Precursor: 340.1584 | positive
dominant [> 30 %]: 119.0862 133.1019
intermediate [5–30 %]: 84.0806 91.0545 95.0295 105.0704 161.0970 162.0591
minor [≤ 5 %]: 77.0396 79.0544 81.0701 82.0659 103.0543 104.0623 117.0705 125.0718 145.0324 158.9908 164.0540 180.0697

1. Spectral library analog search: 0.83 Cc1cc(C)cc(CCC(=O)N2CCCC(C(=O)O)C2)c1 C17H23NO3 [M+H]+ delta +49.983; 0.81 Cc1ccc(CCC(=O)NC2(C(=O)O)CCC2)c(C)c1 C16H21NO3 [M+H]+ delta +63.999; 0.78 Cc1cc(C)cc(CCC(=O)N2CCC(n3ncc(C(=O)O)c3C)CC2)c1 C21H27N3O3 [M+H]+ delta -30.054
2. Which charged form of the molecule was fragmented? [M+H]+
3. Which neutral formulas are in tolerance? C17H25NO4S (+2.0 ppm), C13H18F5N5 (+8.5 ppm), C13H21N7O2S (+10.0 ppm); 42 CHNOPSFCl formulas within 10 ppm
4. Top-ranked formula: C17H25NO4S
5. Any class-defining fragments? 91.0545 = benzyl/tropylium
6. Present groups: amide; sulfone; alcohol; benzene ring
7. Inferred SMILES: CCc1ccc(CCC(=O)NCC2(O)CCS(=O)(=O)CC2)cc1
8. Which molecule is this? 3-(4-ethylphenyl)-N-[(4-hydroxy-1,1-dioxo-1lambda6-thian-4-yl)methyl]propanamide
9. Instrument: Bruker timsTOF Pro 2
10. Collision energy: 40 eV
11. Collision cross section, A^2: 177.7
